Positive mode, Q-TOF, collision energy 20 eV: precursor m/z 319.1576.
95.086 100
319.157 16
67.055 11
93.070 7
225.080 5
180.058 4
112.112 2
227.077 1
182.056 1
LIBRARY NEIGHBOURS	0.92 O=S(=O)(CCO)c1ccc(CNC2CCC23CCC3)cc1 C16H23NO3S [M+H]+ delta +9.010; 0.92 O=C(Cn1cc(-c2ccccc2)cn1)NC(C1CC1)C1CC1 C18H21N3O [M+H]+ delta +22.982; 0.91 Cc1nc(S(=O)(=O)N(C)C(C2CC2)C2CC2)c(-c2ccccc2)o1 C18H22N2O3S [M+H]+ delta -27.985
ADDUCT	[M+H]+
CANDIDATE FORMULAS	C18H23ClN2O (+1.4 ppm), C16H22N4OS (-3.5 ppm), C21H19FN2 (-9.1 ppm), C11H22N6O3S (+9.2 ppm); 37 CHNOPSFCl formulas within 10 ppm
FORMULA	C18H23ClN2O
PRECURSOR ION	C18H24ClN2O+
GROUPS	amide, secondary amine, benzene ring, aryl chloride
SMILES	O=C(CNC1(c2cccc(Cl)c2)CC1)NC(C1CC1)C1CC1
